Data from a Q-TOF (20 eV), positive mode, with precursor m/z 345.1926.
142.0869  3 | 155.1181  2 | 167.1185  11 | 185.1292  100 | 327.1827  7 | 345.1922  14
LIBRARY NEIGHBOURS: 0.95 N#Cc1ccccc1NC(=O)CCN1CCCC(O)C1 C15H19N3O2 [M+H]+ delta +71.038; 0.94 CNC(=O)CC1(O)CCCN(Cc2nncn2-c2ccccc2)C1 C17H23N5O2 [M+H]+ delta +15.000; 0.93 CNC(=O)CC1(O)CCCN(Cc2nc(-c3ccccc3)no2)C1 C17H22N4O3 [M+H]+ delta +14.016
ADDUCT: [M+H]+
CANDIDATE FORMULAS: C11H24N10OS (-0.6 ppm), C18H24N4O3 (+1.4 ppm), C12H26F2N4O5 (-5.2 ppm), C11H29N4O6P (+8.3 ppm), C16H31F3S2 (+9.9 ppm); 44 CHNOPSFCl formulas within 10 ppm
FORMULA: C18H24N4O3
FRAGMENTS: 327.1827 C18H23N4O2+; 185.1292 C9H17N2O2+; 167.1185 C9H15N2O+
NAME: 2-{1-[(3-benzyl-1,2,4-oxadiazol-5-yl)methyl]-3-hydroxypiperidin-3-yl}-N-methylacetamide
SMILES: CNC(=O)CC1(O)CCCN(Cc2nc(Cc3ccccc3)no2)C1
